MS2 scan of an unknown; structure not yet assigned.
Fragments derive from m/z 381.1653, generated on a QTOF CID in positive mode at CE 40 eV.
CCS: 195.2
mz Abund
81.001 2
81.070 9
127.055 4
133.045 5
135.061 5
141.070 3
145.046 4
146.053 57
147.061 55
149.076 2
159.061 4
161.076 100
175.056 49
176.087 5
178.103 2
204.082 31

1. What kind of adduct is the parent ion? [M+H]+
2. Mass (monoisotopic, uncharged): 380.1570
3. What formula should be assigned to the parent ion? C19H26FN2O3S+
4. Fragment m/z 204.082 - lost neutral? C7H15NO2S
5. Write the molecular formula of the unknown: C19H25FN2O3S
6. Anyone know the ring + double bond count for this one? 8
7. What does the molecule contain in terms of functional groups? urea, benzene ring, aryl fluoride
8. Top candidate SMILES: CS(=O)(=O)C1CCC(NC(=O)N2CC=C(c3ccc(F)cc3)CC2)CC1
